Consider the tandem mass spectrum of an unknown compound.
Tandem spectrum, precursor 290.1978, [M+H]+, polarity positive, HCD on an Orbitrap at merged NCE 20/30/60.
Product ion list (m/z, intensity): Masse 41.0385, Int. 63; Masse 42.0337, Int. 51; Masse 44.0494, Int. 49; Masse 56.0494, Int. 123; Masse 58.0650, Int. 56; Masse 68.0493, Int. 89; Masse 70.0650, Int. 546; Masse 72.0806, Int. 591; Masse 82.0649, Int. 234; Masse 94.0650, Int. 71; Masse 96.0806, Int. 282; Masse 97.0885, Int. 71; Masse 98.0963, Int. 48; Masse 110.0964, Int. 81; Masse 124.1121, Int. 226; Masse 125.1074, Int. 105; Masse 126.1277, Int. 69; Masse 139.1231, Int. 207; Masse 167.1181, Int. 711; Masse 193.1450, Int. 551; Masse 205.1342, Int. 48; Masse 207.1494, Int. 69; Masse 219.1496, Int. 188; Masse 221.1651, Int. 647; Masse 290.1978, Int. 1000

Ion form [M+H]+; neutral M computed as 290.1978 - 1.0073 = 289.1905.
There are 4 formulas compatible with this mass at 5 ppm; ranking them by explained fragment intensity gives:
C15H23N5O +0.9 ppm, 99%
C12H24FN5O2 -3.0 ppm, 87%
C13H28N3O2P -4.8 ppm, 72%
The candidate C15H23N5O wins on explained fragment intensity; error +0.9 ppm, RDBE 7.
Observed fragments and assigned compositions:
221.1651 C13H21N2O+, loss of C2H3N3
193.1450 C10H17N4+, loss of C5H7NO
167.1181 C9H15N2O+, loss of C6H9N3
96.0806 C6H10N+, loss of C9H14N4O
82.0649 C5H8N+, loss of C10H16N4O
72.0806 C4H10N+, loss of C11H14N4O
70.0650 C4H8N+, loss of C11H16N4O; pyrrolinium (proline/pyrrolidine immonium)
Formula C15H23N5O - structure O=C1C(N2CCCC(Cn3ccnn3)C2)CCN1C1CC1.
